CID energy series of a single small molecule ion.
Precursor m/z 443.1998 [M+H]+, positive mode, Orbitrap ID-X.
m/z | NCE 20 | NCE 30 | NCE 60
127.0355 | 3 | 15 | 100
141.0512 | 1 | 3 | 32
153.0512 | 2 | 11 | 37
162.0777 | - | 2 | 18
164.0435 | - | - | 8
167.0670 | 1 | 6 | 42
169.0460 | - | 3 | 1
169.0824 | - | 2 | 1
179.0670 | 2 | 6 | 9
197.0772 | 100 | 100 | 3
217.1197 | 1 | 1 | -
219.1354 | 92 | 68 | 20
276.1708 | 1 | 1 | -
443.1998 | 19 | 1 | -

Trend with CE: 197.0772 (C11H11F2O+) dominant early, 127.0355 (C7H5F2+) dominant late.
1. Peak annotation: 219.1354 C10H15N6+; 197.0772 C11H11F2O+; 167.0670 C10H9F2+; 162.0777 C7H8N5+; 153.0512 C9H7F2+; 141.0512 C8H7F2+; 127.0355 C7H5F2+
2. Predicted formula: C22H24F2N6O2
3. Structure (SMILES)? CC1CN(C(=O)C2(c3ccc(F)cc3F)CCOCC2)CCN1c1nccn2cnnc12
